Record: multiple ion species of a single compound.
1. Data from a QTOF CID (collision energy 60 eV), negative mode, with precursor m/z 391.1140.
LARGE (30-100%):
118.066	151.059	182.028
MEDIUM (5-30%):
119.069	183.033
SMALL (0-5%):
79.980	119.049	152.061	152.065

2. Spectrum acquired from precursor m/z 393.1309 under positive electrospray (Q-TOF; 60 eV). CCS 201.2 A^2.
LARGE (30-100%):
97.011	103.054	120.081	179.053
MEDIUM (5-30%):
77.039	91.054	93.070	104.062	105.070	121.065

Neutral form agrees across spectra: 392.1213 from 391.1140 as [M-H]-, 392.1236 from 393.1309 as [M+H]+.
{"formula": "C19H24N2O3S2", "fragments": "from the [M+H]+ precursor, 179.053 C10H11OS+; 104.062 C8H8+; 103.054 C8H7+; 97.011 C5H5S+; 77.039 C6H5+", "smiles": "c12sc(C(=O)N(C)C(C)c3ccc(S(N)(=O)=O)cc3)cc1CCCCC2"}
